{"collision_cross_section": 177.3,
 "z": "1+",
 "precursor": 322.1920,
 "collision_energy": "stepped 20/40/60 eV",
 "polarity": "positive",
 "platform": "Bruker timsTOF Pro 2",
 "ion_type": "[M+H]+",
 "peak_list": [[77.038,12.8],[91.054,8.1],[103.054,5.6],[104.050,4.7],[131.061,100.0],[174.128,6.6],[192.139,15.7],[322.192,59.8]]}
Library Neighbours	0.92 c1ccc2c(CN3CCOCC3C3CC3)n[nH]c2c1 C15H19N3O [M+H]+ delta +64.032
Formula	C20H23N3O
Fragments	192.139 C12H18NO+; 131.061 C8H7N2+; 77.038 C6H5+
Diagnostic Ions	91.054 = benzyl/tropylium, 77.038 = phenyl
Smiles	c1cccc(C2(CO)CCCN(Cc3ccc4cn[nH]c4c3)C2)c1
